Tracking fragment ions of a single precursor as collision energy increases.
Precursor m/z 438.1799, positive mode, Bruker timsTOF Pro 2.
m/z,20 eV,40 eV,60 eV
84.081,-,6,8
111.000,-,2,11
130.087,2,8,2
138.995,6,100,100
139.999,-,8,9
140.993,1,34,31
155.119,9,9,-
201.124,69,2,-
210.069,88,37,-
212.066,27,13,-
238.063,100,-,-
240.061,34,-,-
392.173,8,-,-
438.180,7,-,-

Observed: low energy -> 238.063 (C12H13ClNO2+) base peak; high energy -> 138.995 (C7H4ClO+) base peak.
Anyone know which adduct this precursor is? [M+H]+
Annotate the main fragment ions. 238.063 C12H13ClNO2+; 210.069 C11H13ClNO+; 201.124 C9H17N2O3+; 138.995 C7H4ClO+; 111.000 C6H4Cl+
Provide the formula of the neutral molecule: C21H28ClN3O5
SMILES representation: CC(C)C(NC(=O)c1ccccc1Cl)C(=O)NC1CCN(C(C(=O)O)C(C)C)C1=O
